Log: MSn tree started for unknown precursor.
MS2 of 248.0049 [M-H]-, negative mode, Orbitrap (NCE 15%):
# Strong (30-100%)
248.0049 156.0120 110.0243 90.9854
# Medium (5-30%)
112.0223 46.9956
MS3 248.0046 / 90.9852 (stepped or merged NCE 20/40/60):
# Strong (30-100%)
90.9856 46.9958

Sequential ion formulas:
C8H10NO4S2-, minus C6H7NO2S gives C2H3O2S-
Predicted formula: C8H11NO4S2
Which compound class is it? Carboxylic acids and derivatives / Amino acids, peptides, and analogues
Can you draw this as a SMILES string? O=C(O)CSCC(=O)NC1CCSC1=O
Any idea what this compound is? Erdosteine
